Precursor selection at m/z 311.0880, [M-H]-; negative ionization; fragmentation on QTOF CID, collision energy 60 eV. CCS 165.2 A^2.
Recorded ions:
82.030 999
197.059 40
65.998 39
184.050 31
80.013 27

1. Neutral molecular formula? C12H11F3N6O
2. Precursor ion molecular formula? C12H10F3N6O-
3. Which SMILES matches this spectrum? Cc1cc(NCc2nocc2C)n2nc(C(F)(F)F)nc2n1
